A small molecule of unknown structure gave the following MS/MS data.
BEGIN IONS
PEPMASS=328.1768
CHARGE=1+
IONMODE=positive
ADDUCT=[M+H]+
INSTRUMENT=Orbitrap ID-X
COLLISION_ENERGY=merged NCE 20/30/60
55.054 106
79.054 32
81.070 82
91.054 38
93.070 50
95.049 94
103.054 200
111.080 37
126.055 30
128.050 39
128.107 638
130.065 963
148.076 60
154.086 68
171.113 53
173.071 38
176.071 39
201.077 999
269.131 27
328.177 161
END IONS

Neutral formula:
C17H21N5O2
Functional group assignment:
urea, benzene ring, pyrrolidine
Elucidated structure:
O=C(NCc1cn(-c2ccccc2)nn1)N1CCC2(CCOC2)C1
